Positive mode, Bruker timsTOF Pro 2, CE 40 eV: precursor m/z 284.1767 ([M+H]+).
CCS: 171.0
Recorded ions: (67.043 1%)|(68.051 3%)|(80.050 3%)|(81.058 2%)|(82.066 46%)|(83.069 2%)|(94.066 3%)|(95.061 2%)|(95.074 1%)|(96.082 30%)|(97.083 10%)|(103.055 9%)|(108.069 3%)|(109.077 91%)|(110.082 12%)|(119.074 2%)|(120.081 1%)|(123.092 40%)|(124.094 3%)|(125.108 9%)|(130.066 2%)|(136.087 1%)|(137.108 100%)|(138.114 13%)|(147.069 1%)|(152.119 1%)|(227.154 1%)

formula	C17H21N3O
smiles	CCn1nc(C)c(CNC(=O)C2Cc3ccccc32)c1C
